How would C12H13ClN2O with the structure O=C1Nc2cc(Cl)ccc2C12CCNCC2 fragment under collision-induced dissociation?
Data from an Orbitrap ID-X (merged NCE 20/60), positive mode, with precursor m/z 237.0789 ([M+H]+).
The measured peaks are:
237.0789 100
192.0210 3
190.0418 29
164.0260 7
155.0728 7
154.0650 3
56.0493 16
42.0338 4
